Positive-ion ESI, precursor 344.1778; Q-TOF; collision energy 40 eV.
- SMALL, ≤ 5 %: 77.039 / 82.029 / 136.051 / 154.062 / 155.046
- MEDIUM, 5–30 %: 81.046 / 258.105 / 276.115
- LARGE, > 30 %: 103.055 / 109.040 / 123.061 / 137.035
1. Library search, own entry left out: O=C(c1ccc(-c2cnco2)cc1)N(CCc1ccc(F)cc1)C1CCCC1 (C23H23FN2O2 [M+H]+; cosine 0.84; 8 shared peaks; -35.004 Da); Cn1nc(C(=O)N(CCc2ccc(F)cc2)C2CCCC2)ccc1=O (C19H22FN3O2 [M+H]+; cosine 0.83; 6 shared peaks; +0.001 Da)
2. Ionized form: [M+H]+
3. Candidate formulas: C9H23F2N9OS (-2.7 ppm), C19H22FN3O2 (+2.7 ppm), C22H21N3O (+6.0 ppm); 44 CHNOPSFCl formulas within 10 ppm
4. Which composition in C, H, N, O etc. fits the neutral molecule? C19H22FN3O2
5. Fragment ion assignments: 276.115 C14H15FN3O2+, 258.105 C14H13FN3O+, 154.062 C6H8N3O2+, 137.035 C6H5N2O2+, 123.061 C8H8F+
6. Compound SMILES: COc1ccc(C(=O)N(CCc2cccc(F)c2)C2CCCC2)nn1
